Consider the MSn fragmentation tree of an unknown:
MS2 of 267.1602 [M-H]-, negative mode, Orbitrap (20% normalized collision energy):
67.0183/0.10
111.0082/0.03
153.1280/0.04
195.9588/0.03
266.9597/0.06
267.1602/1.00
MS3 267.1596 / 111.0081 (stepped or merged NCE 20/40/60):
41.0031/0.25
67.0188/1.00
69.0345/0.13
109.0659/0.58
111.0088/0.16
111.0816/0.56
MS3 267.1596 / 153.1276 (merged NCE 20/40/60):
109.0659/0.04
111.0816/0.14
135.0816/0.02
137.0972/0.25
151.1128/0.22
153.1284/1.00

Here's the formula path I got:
C15H23O4-, minus C10H20O gives C5H3O3-
C15H23O4-, minus C5H6O3 gives C10H17O-
1. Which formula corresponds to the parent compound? C15H24O4
2. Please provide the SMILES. CC1CCC(C(C)C)C(OC(=O)C2CC2C(=O)O)C1
